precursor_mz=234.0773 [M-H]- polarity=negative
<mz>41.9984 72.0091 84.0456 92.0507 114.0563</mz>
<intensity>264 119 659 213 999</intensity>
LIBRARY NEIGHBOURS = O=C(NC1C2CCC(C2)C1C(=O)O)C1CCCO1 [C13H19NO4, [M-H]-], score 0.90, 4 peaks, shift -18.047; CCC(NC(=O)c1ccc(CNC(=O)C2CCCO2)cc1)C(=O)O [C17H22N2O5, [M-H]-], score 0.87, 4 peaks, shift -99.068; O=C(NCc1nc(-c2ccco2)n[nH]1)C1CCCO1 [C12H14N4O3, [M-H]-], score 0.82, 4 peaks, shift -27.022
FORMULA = C12H13NO4
SMILES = O=C(O)c1cccc(NC(=O)C2CCCO2)c1
INSTRUMENT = Orbitrap ID-X
COLLISION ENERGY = NCE 60%
